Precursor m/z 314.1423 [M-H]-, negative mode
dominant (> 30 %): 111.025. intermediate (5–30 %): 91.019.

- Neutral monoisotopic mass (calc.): 315.1495
- Which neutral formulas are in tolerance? C16H18FN5O (+0.1 ppm), C19H17N5 (+3.7 ppm), C12H27Cl2N3O2 (+4.9 ppm); 32 CHNOPSFCl formulas within 10 ppm
- Molecular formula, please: C16H18FN5O
- Any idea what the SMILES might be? CCC(CNc1ccc2nnc(C)n2n1)Oc1ccccc1F
- Which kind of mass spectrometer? Bruker timsTOF Pro 2
- Which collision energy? 60 eV
- Collision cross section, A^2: 175.9
